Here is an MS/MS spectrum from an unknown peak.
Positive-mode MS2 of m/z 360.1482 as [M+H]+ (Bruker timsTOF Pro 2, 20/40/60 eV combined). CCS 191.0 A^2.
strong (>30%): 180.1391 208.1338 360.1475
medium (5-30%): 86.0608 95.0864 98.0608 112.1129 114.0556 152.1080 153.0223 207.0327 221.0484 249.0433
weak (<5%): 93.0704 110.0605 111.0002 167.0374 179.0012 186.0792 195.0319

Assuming [M+H]+, what neutral mass results? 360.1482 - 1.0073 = 359.1409 Da.
10 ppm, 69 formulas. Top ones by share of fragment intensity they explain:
C19H22ClN3O2 +2.4 ppm, 100%
C18H22N3O3P +2.9 ppm, 100%
C17H18FN5O3 +4.3 ppm, 99%
Both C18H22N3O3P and C19H22ClN3O2 rationalize the MS/MS pattern to the same extent, and the correct formula is C19H22ClN3O2 (+2.4 ppm, RDBE 10).
Fragments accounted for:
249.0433 C12H10ClN2O2+, loss of C7H13N
180.1391 C11H18NO+, loss of C8H5ClN2O
153.0223 C7H6ClN2+, loss of C12H17NO2
152.1080 C9H14NO+, loss of C10H9ClN2O
112.1129 C7H14N+, loss of C12H9ClN2O2
95.0864 C7H11+, loss of C12H12ClN3O2
86.0608 C4H8NO+, loss of C15H15ClN2O
Spectrum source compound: O=C(CCCc1nc(-c2ccc(Cl)cc2)no1)N1CCC2(CCC2)C1, C19H22ClN3O2.
